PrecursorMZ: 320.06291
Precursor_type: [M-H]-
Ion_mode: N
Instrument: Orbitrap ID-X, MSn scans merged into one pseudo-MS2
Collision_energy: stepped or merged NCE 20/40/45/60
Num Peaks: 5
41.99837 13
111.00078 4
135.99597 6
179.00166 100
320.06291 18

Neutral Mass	321.0703
Fragments	135.99597 C7H3ClN-; 111.00078 C6H4Cl-; 41.99837 CNO-
Formula	C15H16ClN3OS
Rdbe	9
Groups	amide; benzene ring; aryl chloride
Smiles	O=C(Nc1nnc(C2CCCCC2)s1)c1ccc(Cl)cc1
